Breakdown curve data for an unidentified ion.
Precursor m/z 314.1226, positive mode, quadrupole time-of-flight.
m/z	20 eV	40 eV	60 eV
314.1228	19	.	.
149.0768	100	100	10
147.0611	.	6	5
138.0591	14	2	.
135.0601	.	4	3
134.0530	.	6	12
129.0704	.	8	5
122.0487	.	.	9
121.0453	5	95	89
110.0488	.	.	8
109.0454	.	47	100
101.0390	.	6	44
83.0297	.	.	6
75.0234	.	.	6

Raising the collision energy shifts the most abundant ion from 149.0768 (C10H10F+) to 109.0454 (C7H6F+).
So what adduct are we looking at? [M+H]+
Predicted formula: C15H20FNO3S
Structure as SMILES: CS(=O)(=O)CCCNC(=O)C1(c2ccc(F)cc2)CCC1
